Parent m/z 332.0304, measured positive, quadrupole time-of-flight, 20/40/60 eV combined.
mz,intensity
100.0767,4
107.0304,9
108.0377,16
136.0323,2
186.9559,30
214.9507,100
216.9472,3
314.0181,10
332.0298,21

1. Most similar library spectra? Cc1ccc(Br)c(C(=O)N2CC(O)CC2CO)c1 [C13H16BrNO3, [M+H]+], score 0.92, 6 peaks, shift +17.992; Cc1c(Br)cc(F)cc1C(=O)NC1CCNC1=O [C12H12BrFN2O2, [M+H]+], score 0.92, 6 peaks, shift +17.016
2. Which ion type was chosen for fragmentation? [M+H]+
3. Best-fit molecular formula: C13H15BrFNO3
4. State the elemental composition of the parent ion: C13H16BrFNO3+
5. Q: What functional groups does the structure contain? amide, alcohol, benzene ring, piperidine, aryl fluoride, aryl bromide
6. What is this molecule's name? (3R,5S)-1-(3-bromo-6-fluoro-2-methylbenzoyl)piperidine-3,5-diol
7. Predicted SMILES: Cc1c(Br)ccc(F)c1C(=O)N1CC(O)CC(O)C1
